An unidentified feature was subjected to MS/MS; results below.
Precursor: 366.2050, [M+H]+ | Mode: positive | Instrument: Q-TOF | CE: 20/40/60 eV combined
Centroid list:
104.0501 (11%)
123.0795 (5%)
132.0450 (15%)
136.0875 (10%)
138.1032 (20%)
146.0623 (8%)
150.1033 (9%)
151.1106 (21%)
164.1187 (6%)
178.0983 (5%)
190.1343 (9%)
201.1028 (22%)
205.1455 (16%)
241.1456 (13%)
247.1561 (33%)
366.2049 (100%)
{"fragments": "247.1561 C13H19N4O+; 205.1455 C11H17N4+; 150.1033 C8H12N3+; 138.1032 C7H12N3+; 136.0875 C7H10N3+", "formula": "C19H23N7O", "rdbe": "12", "groups": "amide; benzene ring; pyrrolidine", "smiles": "c1ccc2c(c1)nnn2CC(=O)N1CCCC1c1nnc2n1CCCCC2"}
